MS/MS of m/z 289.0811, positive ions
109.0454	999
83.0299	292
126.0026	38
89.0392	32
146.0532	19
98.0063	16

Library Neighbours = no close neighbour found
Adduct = [M+H]+
Formula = C15H13FN2OS
Precursor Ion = C15H14FN2OS+
Fragments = 126.0026 C5H4NOS+, 109.0454 C7H6F+
Groups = amide; benzene ring; thiazole; aryl fluoride; alkyne
Smiles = C#CCN(Cc1ccc(F)cc1)C(=O)c1csc(C)n1
Instrument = Bruker timsTOF Pro 2
Collision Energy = 60 eV
Ccs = 163.7
